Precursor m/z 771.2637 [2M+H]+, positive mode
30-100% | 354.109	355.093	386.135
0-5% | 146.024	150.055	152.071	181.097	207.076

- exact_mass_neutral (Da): 385.1274
- What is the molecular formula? C19H19N3O6
- Substructure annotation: ester; amide; methoxy; benzene ring
- Give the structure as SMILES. CNC(=O)c1ccc(OC)c(NC(=O)C(=O)Nc2ccc(C(=O)OC)cc2)c1
- MS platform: Bruker timsTOF Pro 2
- Energy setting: 40 eV
- CCS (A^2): 279.4
